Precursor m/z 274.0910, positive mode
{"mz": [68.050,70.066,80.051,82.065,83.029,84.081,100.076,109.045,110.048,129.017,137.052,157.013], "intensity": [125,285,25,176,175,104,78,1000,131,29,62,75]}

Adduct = [M+H]+
Formula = C12H16FNO3S
Precursor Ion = C12H17FNO3S+
Fragments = 157.013 C7H6FOS+; 137.052 C4H11NO2S+; 109.045 C7H6F+; 100.076 C5H10NO+; 84.081 C5H10N+; 82.065 C5H8N+; 70.066 C4H8N+; 68.050 C4H6N+
Smiles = Cc1cc(S(=O)(=O)N(CCO)C2CC2)ccc1F
Name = N-cyclopropyl-4-fluoro-N-(2-hydroxyethyl)-3-methylbenzene-1-sulfonamide
Instrument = Bruker timsTOF Pro 2
Collision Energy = 40 eV
Ccs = 155.0
